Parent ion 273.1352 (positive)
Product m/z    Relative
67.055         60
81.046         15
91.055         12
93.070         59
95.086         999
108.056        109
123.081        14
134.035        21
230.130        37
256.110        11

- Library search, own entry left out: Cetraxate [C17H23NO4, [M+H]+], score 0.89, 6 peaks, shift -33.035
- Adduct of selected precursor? [M+H]+
- Formula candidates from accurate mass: C9H19F3N4S (-1.2 ppm), C8H22Cl2N6 (-1.4 ppm), C14H16N4O2 (+2.2 ppm), C11H20ClF3N2 (+4.5 ppm); 19 CHNOPSFCl formulas within 10 ppm
- Which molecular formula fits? C14H16N4O2
- Label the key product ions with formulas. 230.130 C13H16N3O+, 108.056 C5H6N3+, 95.086 C7H11+, 93.070 C7H9+, 67.055 C5H7+
- SMILES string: NC(=O)c1c[nH]c(-c2noc(C3CC4CCC3C4)n2)c1
- Structure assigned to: 5-(5-{bicyclo[2.2.1]heptan-2-yl}-1,2,4-oxadiazol-3-yl)-1H-pyrrole-3-carboxamide
- Instrument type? Bruker timsTOF Pro 2
- CE: 40 eV
- CCS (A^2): 175.3
